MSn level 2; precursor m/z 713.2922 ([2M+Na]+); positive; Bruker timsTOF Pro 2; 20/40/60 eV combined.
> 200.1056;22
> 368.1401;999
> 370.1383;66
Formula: C18H23N3O2S
Fragments: 368.1401 C18H23N3NaO2S+
